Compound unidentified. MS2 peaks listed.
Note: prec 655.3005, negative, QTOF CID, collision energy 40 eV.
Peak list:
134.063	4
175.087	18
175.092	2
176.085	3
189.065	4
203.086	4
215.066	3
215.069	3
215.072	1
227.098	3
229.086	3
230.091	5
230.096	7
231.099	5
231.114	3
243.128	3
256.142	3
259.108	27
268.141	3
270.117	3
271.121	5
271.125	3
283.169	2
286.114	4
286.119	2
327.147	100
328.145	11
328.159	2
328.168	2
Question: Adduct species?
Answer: [2M-H]-
Question: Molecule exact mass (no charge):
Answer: 328.1535
Question: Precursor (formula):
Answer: C34H39N8O6-
Question: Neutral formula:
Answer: C17H20N4O3
Question: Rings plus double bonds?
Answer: 10
Question: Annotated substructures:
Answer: amide, pyridine
Question: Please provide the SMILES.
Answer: CCc1onc(C)c1NC(=O)c1cc(C(C)C)nc2onc(C)c12
